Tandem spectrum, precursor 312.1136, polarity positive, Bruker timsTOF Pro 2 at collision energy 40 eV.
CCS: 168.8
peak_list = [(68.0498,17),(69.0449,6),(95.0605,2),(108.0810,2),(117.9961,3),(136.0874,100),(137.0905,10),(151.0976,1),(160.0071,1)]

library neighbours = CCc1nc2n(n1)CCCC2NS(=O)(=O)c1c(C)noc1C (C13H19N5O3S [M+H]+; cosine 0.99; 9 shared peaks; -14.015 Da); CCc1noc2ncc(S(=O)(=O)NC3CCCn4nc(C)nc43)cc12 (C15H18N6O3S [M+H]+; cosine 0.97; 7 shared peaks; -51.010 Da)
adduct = [M+H]+
neutral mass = 311.1052
formula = C12H17N5O3S
fragments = 136.0874 C7H10N3+, 117.9961 C3H4NO2S+, 68.0498 C4H6N+
smiles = Cc1nc2n(n1)CCCC2NS(=O)(=O)c1c(C)noc1C
